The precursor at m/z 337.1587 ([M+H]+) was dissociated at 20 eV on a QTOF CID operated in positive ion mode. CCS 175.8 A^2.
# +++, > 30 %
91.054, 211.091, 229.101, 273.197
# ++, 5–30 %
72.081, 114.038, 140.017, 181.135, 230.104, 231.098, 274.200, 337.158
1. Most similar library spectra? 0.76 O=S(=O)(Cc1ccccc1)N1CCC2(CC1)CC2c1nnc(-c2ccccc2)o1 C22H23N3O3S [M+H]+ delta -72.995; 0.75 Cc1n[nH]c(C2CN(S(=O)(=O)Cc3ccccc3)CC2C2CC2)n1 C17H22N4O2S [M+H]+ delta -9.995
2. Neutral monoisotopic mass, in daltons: 336.1508
3. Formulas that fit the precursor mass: C10H24N8OS2 (-0.1 ppm), C15H18F2N6O (+1.2 ppm), C17H24N2O3S (+2.0 ppm), C14H22F6O2 (-2.9 ppm), C13H24N2O8 (-5.5 ppm); 50 CHNOPSFCl formulas within 10 ppm
4. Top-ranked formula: C17H24N2O3S
5. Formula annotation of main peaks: 229.101 C10H17N2O2S+, 211.091 C10H15N2OS+, 181.135 C10H17N2O+, 114.038 C5H8NS+, 91.054 C7H7+
6. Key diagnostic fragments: 91.054 = benzyl/tropylium
7. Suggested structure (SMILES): O=C(C1CCCN(S(=O)(=O)Cc2ccccc2)C1)N1CCCC1
